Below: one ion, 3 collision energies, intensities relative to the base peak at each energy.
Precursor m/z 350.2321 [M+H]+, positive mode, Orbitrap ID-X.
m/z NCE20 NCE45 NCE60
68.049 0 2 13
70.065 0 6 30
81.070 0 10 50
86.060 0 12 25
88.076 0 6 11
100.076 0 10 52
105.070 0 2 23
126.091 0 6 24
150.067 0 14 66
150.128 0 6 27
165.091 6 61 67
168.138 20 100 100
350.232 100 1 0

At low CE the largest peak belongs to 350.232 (C20H32NO4+); by high CE, 168.138 (C10H18NO+) is largest.
{"fragments": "168.138 C10H18NO+, 165.091 C10H13O2+, 150.128 C10H16N+, 150.067 C9H10O2+, 126.091 C7H12NO+, 105.070 C8H9+, 100.076 C5H10NO+, 88.076 C4H10NO+", "formula": "C20H31NO4", "class": "Tyrosols and derivatives", "smiles": "COc1ccc(CCOC2CCCCC2N2CCC(O)C2)cc1OC", "name": "Vernakalant"}
